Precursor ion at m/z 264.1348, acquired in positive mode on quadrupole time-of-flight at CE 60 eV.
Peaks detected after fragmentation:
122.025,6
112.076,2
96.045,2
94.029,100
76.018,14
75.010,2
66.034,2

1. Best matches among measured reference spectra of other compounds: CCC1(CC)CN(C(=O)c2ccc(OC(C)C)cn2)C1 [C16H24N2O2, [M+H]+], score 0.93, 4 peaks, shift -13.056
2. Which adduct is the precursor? [M+H]+
3. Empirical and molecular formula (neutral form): C13H17N3O3
4. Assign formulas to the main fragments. 122.025 C6H4NO2+; 94.029 C5H4NO+; 76.018 C5H2N+
5. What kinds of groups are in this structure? amide, tertiary amine, pyridine, morpholine, pyrrolidine
6. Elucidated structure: CN1CCOC2CN(C(=O)c3cncc(O)c3)CC21
